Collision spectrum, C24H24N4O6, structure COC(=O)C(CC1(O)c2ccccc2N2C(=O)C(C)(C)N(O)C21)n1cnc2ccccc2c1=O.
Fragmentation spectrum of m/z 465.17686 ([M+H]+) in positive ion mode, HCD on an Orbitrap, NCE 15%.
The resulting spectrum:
LARGE (30-100%): 255.11314 [C15H15N2O2+], 283.10831 [C16H15N2O3+], 397.13019 [C23H17N4O3+]
MEDIUM (5-30%): 147.05543 [C8H7N2O+], 284.11627, 301.11883 [C16H17N2O4+], 429.15634 [C24H21N4O4+], 430.16406 [C24H22N4O4+]
